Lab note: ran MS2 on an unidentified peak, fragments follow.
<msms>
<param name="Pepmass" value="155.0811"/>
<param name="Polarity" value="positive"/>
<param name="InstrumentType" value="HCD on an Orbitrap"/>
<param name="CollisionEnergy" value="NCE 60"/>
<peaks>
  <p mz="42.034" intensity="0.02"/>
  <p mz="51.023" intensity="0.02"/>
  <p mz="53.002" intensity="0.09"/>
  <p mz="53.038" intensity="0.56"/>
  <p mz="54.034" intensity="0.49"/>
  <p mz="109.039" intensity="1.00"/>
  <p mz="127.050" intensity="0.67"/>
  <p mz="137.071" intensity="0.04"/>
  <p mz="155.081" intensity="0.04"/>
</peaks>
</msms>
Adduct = [M+H]+
Neutral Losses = H2O (water) to 137.071, C2H4 (ethylene) to 127.050
Formula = C7H10N2O2
Rdbe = 4
Groups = carboxylic acid; pyrazole
Smiles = CCn1nc(C(=O)O)cc1C
